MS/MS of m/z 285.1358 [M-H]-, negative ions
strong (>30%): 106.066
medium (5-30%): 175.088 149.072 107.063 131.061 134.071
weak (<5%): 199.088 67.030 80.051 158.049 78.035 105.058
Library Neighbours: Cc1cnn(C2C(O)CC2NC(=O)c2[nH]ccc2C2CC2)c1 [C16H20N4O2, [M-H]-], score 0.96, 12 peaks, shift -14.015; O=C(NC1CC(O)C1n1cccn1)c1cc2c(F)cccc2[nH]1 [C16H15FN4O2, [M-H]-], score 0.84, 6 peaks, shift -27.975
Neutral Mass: 286.1430
Formula: C15H18N4O2
Smiles: O=C(NC1CC(O)C1n1cccn1)c1[nH]ccc1C1CC1
Instrument: Bruker timsTOF Pro 2
Collision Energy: 40 eV
Ccs: 169.9
